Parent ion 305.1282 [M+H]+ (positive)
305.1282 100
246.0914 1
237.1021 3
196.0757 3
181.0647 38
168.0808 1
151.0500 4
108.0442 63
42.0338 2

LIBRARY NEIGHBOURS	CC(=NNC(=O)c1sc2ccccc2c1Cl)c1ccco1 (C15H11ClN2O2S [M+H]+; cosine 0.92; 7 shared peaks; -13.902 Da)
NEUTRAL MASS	304.1212
CANDIDATE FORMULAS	C19H16N2O2 (-0.8 ppm), C10H22ClFN2O5 (+2.6 ppm), C14H19F3N2S (-3.9 ppm), C12H13FN8O (+4.2 ppm); 22 CHNOPSFCl formulas within 5 ppm
FORMULA	C19H16N2O2
FRAGMENTS	237.1021 C15H13N2O+; 181.0647 C13H9O+; 151.0500 C7H7N2O2+; 108.0442 C6H6NO+
NAME	N'-[1-(2-furyl)ethylidene][1,1'-biphenyl]-4-carbohydrazide
SMILES	CC(=NNC(=O)c1ccc(-c2ccccc2)cc1)c1ccco1
INSTRUMENT	Orbitrap ID-X
COLLISION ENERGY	NCE 20%
